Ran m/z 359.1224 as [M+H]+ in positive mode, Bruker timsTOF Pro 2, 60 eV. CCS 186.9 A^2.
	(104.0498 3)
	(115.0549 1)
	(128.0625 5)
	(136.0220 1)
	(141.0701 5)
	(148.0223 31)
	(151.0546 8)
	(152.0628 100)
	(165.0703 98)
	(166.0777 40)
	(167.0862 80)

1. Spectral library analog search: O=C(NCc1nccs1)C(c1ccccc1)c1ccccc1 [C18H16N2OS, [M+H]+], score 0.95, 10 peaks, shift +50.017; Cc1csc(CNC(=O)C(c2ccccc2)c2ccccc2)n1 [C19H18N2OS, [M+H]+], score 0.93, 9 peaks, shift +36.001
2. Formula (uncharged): C22H18N2OS
3. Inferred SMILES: O=C(NCc1nc2ccccc2s1)C(c1ccccc1)c1ccccc1
